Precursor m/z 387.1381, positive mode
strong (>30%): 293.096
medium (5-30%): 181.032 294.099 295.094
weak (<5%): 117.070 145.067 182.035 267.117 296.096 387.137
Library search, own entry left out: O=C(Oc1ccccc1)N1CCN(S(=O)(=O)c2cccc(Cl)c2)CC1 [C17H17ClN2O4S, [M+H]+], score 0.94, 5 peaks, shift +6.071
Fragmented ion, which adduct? [M+H]+
What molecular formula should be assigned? C20H22N2O4S
Identify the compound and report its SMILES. c1cccc(OC(=O)N2CCN(S(=O)(=O)c3ccc4c(c3)CCC4)CC2)c1
MS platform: Bruker timsTOF Pro 2
Energy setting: 20 eV
CCS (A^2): 192.4
